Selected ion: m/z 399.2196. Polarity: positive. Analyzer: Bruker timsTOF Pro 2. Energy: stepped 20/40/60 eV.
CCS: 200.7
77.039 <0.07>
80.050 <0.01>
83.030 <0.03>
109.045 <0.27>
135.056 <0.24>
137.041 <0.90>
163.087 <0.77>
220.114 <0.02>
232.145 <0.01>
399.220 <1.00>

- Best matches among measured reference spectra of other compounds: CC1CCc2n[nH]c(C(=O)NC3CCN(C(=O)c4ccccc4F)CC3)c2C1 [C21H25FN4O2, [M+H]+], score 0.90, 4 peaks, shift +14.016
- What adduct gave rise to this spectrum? [M+H]+
- Formula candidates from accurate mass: C22H27FN4O2 (+1.3 ppm), C18H36Cl2N2O3 (+5.1 ppm), C17H33F2N2O4P (-5.7 ppm); 70 CHNOPSFCl formulas within 10 ppm
- Suggest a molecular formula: C22H27FN4O2
- Fingerprint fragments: 109.045 = fluorobenzyl
- SMILES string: CCn1nc(C(=O)N2CCC(N(C)C(=O)c3ccc(F)cc3C)C2)cc1C1CC1
- Compound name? N-[1-(5-cyclopropyl-1-ethyl-1H-pyrazole-3-carbonyl)pyrrolidin-3-yl]-4-fluoro-N,2-dimethylbenzamide
